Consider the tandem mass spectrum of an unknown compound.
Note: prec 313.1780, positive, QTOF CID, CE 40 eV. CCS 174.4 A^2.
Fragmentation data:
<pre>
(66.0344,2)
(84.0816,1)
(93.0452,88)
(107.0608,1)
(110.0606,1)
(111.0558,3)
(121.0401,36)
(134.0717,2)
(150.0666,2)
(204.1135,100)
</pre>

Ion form [M+H]+; neutral M computed as 313.1780 - 1.0073 = 312.1707.
Of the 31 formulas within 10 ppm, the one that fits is C16H20N6O (+2.8 ppm, RDBE 10).
Fragment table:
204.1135 C11H14N3O+, loss of C5H7N3
121.0401 C6H5N2O+, loss of C10H16N4
93.0452 C5H5N2+, loss of C11H16N4O
Structural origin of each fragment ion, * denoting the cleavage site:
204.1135 *CC1CCCN1C(=O)c1cnc(C)cn1
121.0401 *C(=O)c1cnc(C)cn1
93.0452 *c1cnc(C)cn1
Spectrum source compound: C1(c2cn(CC3CCCN3C(=O)c3cnc(C)cn3)nn2)CC1, C16H20N6O.
Stereo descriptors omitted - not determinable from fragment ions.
